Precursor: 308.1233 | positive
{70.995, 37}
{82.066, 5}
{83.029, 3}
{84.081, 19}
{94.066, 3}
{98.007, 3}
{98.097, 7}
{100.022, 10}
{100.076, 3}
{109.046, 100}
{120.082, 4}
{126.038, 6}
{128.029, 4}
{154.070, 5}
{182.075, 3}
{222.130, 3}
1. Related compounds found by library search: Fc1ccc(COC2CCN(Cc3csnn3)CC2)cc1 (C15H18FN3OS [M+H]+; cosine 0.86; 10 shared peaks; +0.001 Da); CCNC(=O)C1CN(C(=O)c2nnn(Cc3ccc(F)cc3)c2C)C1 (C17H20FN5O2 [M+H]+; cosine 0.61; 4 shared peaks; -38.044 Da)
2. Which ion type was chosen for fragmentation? [M+H]+
3. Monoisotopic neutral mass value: 307.1155
4. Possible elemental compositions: C9H18ClN7O3 (+0.2 ppm), C15H18FN3OS (+1.8 ppm), C14H17N3O5 (-2.6 ppm), C15H21N3S2 (-5.4 ppm), C18H17N3S (+5.6 ppm); 36 CHNOPSFCl formulas within 10 ppm
5. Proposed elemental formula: C15H18FN3OS
6. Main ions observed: 222.130 C13H17FNO+, 109.046 C7H6F+, 98.097 C6H12N+, 84.081 C5H10N+, 82.066 C5H8N+
7. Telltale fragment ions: 109.046 = fluorobenzyl; 84.081 = tetrahydropyridinium (piperidine type)
8. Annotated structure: Fc1ccccc1COC1CCN(Cc2csnn2)CC1
9. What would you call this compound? 4-[(2-fluorophenyl)methoxy]-1-[(1,2,3-thiadiazol-4-yl)methyl]piperidine
10. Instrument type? Bruker timsTOF Pro 2
11. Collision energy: 40 eV
12. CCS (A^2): 165.6
